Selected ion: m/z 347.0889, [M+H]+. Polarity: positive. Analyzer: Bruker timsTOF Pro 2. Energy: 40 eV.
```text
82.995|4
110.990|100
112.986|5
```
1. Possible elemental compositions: C17H18N2O2S2 (+1.9 ppm), C13H14F3N4O2P (+2.8 ppm), C11H11N10O2P (+3.5 ppm); 109 CHNOPSFCl formulas within 10 ppm
2. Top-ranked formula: C17H18N2O2S2
3. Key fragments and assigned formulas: 110.990 C5H3OS+; 82.995 C4H3S+
4. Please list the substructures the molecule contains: amide, piperidine, pyrrolidine, thiophene
5. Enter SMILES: O=C(c1ccsc1)N1CC2CCCN(C(=O)c3ccsc3)C2C1
6. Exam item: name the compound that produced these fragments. (4aS,7aS)-1,6-bis(thiophene-3-carbonyl)-octahydro-1H-pyrrolo[3,4-b]pyridine
